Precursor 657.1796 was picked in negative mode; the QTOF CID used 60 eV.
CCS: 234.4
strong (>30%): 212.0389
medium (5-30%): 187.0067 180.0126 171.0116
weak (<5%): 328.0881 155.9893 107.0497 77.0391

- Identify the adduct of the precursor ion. [2M-H]-
- Elemental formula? C14H19NO6S
- Deduce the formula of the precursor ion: C28H37N2O12S2-
- Fragment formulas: 212.0389 C9H10NO3S-, 187.0067 C7H7O4S-, 180.0126 C8H6NO2S-, 171.0116 C7H7O3S-, 107.0497 C7H7O-
- Structure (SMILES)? c1ccc(OC)c(S(=O)(=O)N2CC(C)(C)OCC2C(=O)O)c1
